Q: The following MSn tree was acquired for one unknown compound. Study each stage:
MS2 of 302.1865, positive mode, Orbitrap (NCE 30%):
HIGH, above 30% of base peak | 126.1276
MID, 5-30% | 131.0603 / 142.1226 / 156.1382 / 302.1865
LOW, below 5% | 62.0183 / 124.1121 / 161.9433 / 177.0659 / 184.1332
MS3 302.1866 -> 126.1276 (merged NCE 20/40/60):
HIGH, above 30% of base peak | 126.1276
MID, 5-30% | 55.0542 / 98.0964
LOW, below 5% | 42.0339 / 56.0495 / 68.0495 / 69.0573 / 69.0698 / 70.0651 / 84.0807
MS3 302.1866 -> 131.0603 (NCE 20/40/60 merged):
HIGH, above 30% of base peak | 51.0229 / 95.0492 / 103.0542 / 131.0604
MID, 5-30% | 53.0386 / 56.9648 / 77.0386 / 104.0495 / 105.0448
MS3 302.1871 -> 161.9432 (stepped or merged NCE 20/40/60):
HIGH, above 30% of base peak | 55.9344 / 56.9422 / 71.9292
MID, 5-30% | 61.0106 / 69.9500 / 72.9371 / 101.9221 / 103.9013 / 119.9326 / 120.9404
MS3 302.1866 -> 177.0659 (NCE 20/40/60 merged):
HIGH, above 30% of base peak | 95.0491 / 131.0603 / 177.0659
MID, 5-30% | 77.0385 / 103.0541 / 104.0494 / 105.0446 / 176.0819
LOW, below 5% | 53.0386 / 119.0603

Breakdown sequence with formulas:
C17H24N3O2+ -(C9H8N2O2)-> C8H16N+
C17H24N3O2+ -(C9H17NO2)-> C8H7N2+
1. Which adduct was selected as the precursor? [M+H]+
2. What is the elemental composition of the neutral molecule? C17H23N3O2
3. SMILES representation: CCC1(CO)CCN(C(=O)Cn2cc3ccccc3n2)CC1
